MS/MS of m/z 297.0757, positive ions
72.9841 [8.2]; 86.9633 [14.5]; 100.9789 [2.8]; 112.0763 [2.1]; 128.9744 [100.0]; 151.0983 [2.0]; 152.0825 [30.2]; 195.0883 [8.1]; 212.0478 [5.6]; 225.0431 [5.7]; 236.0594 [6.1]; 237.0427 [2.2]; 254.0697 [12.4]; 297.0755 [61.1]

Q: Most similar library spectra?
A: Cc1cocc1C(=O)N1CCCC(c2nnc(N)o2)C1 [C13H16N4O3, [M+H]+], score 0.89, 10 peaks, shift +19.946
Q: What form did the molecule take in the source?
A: [M+H]+
Q: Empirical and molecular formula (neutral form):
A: C12H13ClN4O3
Q: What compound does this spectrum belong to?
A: 5-[1-(2-chlorofuran-3-carbonyl)piperidin-3-yl]-1,3,4-oxadiazol-2-amine
Q: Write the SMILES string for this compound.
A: Nc1nnc(C2CCCN(C(=O)c3ccoc3Cl)C2)o1
Q: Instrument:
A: Bruker timsTOF Pro 2
Q: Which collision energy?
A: stepped 20/40/60 eV
Q: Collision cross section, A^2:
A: 161.0
